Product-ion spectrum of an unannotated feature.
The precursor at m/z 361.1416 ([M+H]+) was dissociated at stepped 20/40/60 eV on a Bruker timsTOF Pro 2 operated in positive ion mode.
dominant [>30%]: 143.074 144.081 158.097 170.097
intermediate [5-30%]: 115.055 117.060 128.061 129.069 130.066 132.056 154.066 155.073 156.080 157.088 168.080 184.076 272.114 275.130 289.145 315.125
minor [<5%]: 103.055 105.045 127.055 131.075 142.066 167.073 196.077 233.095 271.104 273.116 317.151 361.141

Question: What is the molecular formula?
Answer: C19H16N6O2
Question: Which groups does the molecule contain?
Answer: carboxylic acid, aniline nitrogen, nitrile, benzene ring, pyridine
Question: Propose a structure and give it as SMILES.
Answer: n1nc(C(=O)O)c(C)n1-c1cccc2c1CCN(c1ncccc1C#N)C2
